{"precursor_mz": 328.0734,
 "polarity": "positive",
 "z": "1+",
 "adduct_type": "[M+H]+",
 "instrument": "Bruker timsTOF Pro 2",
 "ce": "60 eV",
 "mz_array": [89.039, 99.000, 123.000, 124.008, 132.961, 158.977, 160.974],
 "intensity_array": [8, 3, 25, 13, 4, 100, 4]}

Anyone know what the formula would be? C13H15Cl2N5O. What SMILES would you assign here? N1(c2nnnn2Cc2ccc(Cl)cc2Cl)CCCOCC1.
